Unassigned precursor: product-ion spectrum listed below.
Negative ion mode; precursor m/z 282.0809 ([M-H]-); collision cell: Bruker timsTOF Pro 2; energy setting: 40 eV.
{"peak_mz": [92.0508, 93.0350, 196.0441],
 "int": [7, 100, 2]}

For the [M-H]- case the neutral comes to 282.0809 + 1.0073 = 283.0882 Da.
Accurate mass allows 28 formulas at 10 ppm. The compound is C13H17NO4S (+1.2 ppm, 6 rings plus double bonds).
The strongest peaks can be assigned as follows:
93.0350 C6H5O-, loss of C7H11NO3S
92.0508 C6H6N-, loss of C7H10O4S
Solution: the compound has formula C13H17NO4S and SMILES O=C(COc1ccccc1)NC1CCS(=O)(=O)CC1.
